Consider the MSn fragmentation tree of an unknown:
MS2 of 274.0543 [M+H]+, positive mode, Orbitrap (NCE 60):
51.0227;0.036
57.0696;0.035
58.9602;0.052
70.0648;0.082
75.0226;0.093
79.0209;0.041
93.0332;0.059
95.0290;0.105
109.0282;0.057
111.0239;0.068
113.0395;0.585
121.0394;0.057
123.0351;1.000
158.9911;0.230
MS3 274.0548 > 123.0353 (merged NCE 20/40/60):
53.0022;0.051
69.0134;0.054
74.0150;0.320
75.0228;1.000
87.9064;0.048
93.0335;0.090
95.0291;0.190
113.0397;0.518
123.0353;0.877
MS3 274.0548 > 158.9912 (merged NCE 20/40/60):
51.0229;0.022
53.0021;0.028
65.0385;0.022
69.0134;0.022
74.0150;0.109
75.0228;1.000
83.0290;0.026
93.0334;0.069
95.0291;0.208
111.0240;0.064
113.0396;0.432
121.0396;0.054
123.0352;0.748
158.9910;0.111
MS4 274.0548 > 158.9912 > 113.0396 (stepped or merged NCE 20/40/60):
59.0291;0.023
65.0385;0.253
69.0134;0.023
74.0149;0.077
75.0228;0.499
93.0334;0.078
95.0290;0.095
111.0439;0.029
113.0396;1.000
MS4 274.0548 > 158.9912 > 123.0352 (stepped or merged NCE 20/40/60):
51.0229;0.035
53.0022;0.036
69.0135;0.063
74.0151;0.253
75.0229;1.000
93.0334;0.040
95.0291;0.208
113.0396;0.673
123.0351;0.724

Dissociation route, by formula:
C11H13FNO4S+ -(C8H4FO2)-> C3H9NO2S+
C11H13FNO4S+ -(C5H9NO2)-> C6H4FO2S+
FORMULA: C11H12FNO4S
SMILES: O=C(O)C1CCCN1S(=O)(=O)c1ccccc1F
